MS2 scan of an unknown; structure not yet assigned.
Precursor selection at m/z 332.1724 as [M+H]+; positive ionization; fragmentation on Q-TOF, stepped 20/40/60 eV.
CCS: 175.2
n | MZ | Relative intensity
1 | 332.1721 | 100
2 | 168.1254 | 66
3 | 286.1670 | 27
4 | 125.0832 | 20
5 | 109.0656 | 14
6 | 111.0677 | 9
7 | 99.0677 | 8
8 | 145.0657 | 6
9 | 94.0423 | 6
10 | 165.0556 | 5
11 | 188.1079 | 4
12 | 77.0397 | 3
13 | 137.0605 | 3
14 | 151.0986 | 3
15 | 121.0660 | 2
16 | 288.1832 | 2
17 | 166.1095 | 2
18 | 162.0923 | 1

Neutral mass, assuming [M+H]+: 332.1724 - 1.0073 = 331.1651 Da.
Neutral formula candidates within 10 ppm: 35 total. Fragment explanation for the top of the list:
C13H22FN5O4 -1.4 ppm, 100%
C16H21N5O3 +2.1 ppm, 100%
C10H22N9O2P +5.2 ppm, 97%
Tie-break: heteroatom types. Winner C16H21N5O3 (+2.1 ppm, RDBE 9); runner-up C13H22FN5O4 needs more element kinds.
MS2 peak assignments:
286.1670 C15H20N5O+, loss of formic acid (or H2O + CO) (CH2O2)
188.1079 C12H14NO+, loss of C4H8N4O2
168.1254 C7H14N5+, loss of C9H8O3
165.0556 C9H9O3+, loss of C7H13N5
145.0657 C10H9O+, loss of C6H13N5O2
125.0832 C5H9N4+, loss of C11H13NO3
111.0677 C4H7N4+, loss of C12H15NO3
109.0656 C7H9O+, loss of C9H13N5O2
99.0677 C3H7N4+, loss of C13H15NO3
Final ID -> COc1cccc(C(C(=O)O)N2CCN(c3nncn3C)CC2)c1 | C16H21N5O3
